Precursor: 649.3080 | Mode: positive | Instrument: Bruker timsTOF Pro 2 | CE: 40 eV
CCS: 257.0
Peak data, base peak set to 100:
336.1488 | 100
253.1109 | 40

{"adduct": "[2M+Na]+", "fragments": "336.1488 C18H20FN3NaO+; 253.1109 C14H15FN2Na+", "formula": "C18H20FN3O", "smiles": "O=C(NC1CC1)N(CCc1ccccn1)Cc1ccc(F)cc1"}
